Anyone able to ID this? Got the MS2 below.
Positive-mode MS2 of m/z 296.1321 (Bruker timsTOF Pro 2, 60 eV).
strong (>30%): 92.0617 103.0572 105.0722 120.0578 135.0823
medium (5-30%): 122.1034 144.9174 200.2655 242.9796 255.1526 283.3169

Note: [M+H-NH3]+ assumed; M = 296.1321 + 16.0193 = 312.1514 Da.
Mass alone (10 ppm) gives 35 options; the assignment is C15H24N2O3S, error +2.0 ppm, RDBE 5.
Top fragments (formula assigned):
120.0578 C8H8O+, loss of C7H14NO2S
92.0617 C7H8+, loss of C8H14NO3S
Formula C15H24N2O3S - structure COc1cc(C)c(S(=O)(=O)N2CCC(CN)CC2)cc1C.
